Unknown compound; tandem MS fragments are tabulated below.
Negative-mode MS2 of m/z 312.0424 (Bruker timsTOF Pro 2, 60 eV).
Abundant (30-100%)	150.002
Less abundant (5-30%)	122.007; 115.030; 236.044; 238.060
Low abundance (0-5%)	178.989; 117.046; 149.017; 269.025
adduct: [M-H]-
neutral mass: 313.0497
formula: C13H10F3N3OS
smiles: S(c1ccc(NC(C)=O)cc1)c1nccc(C(F)(F)F)n1
